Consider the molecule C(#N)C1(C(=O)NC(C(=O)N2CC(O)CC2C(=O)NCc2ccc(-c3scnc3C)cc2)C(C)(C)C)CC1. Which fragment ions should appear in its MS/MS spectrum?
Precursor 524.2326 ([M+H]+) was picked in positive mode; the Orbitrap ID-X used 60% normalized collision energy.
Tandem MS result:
mass                    relative abundance [%]
318.1275                6
205.0798                14
189.0608                2
188.0530                100
179.1181                17
123.0554                4
111.0554                12
94.0288                 2
86.0600                 47
69.0699                 11
68.0495                 13
58.0652                 2
